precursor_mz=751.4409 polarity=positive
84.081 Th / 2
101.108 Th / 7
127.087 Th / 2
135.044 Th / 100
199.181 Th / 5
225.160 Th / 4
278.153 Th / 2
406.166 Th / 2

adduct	[2M+H]+
neutral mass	375.2158
formula	C20H29N3O4
fragments	225.160 C12H21N2O2+, 199.181 C11H23N2O+, 135.044 C8H7O2+, 101.108 C5H13N2+
diagnostic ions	135.044 = methylenedioxybenzyl or methoxybenzoyl
smiles	CCC(CC)C(=O)N1CCC(NC(=O)NCc2ccc3c(c2)OCO3)CC1
instrument	Bruker timsTOF Pro 2
collision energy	60 eV
ccs	269.5
